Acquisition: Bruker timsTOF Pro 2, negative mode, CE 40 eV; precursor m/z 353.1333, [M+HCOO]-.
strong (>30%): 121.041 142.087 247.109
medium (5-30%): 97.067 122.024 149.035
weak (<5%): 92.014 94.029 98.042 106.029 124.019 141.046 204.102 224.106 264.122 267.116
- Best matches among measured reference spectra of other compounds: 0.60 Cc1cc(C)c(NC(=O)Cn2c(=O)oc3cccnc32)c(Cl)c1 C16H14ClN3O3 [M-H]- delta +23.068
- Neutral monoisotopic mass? 308.1348
- Formula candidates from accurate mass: C13H19F3N2O3 (+1.0 ppm), C11H21F5N2S (+1.7 ppm), C10H20N4O7 (+6.2 ppm); 34 CHNOPSFCl formulas within 10 ppm
- Give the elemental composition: C13H19F3N2O3
- What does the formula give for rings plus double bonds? 4
- Connectivity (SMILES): NC(=O)C1CN(C(=O)C2(O)CCCCC2)CC1C(F)(F)F
- Title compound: (3S,4S)-1-(1-hydroxycyclohexanecarbonyl)-4-(trifluoromethyl)pyrrolidine-3-carboxamide
